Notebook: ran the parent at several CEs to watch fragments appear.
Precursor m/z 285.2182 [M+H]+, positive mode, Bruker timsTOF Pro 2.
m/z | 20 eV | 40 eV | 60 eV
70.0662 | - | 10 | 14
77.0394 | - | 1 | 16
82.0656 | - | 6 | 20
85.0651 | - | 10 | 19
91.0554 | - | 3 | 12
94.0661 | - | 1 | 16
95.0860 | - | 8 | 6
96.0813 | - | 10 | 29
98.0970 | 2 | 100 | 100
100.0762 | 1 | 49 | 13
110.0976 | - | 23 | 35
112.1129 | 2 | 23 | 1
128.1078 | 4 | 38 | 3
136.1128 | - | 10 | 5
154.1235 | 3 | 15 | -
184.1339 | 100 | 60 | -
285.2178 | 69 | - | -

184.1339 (C10H18NO2+) dominates at low energy and 98.0970 (C6H12N+) at high energy.
Question: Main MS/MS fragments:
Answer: 184.1339 C10H18NO2+; 154.1235 C9H16NO+; 136.1128 C9H14N+; 128.1078 C7H14NO+; 112.1129 C7H14N+; 110.0976 C7H12N+; 100.0762 C5H10NO+; 98.0970 C6H12N+
Question: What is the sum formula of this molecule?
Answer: C15H28N2O3
Question: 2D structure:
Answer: CN1C2(CCC2)COCC1(CO)CNCC1(O)CCC1
